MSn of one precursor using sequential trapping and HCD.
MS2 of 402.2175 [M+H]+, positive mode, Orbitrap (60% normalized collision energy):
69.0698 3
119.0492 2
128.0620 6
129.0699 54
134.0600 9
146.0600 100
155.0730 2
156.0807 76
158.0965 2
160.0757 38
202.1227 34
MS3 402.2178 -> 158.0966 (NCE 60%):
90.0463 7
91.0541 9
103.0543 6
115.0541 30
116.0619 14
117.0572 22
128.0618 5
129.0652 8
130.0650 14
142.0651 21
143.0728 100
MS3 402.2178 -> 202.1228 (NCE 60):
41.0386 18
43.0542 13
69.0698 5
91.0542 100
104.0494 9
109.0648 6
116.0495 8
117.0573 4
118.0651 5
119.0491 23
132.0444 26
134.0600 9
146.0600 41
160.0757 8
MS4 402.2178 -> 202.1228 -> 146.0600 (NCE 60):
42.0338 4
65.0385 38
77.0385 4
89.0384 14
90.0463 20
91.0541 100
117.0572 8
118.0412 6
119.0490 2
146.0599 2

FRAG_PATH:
C25H28N3O2+ -(C14H16N2O2)-> C11H12N+
C25H28N3O2+ -(C12H12N2O)-> C13H16NO+ -(C4H8)-> C9H8NO+
What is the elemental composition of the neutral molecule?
C25H27N3O2
Can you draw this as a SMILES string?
CC(C)CC(C(=O)N1CCc2[nH]c3ccccc3c2C1)N1Cc2ccccc2C1=O
